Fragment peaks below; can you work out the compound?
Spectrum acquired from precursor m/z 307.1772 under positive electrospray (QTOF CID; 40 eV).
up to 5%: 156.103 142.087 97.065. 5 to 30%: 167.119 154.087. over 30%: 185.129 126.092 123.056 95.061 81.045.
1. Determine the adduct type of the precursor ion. [M+H]+
2. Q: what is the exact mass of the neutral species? 306.1692
3. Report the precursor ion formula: C15H23N4O3+
4. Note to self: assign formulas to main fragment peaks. 185.129 C9H17N2O2+; 167.119 C9H15N2O+; 154.087 C8H12NO2+; 126.092 C7H12NO+; 123.056 C6H7N2O+; 97.065 C6H9O+; 95.061 C5H7N2+; 81.045 C4H5N2+
5. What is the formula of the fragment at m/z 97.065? C6H9O+
6. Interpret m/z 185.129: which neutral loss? C6H6N2O
7. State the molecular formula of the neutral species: C15H22N4O3
8. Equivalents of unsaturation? 7
9. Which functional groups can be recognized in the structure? amide; pyrrolidine; imidazole
10. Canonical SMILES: n1c[nH]cc1CCC(=O)N1CC2COCCC2(C(=O)NC)C1
